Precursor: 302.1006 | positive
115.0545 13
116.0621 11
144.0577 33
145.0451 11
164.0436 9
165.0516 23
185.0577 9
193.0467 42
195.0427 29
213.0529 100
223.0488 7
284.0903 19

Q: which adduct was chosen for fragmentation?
[M+H]+
Possible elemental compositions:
C14H14F3NO3 (+2.5 ppm), C9H15N7O3S (-7.9 ppm), C12H14ClF2N5 (+9.1 ppm), C14H20ClNO2S (+10.0 ppm); 44 CHNOPSFCl formulas within 10 ppm
Which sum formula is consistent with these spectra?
C14H14F3NO3
Annotate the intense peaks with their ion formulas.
213.0529 C11H8F3O+; 195.0427 C11H6F3+; 165.0516 C10H7F2+
Structure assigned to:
3-({2-[3-(trifluoromethyl)phenyl]cyclopropyl}formamido)propanoic acid
Compound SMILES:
c1ccc(C(F)(F)F)cc1C1CC1C(=O)NCCC(=O)O
Instrument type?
Bruker timsTOF Pro 2
Which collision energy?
stepped 20/40/60 eV
Collision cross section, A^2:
172.3
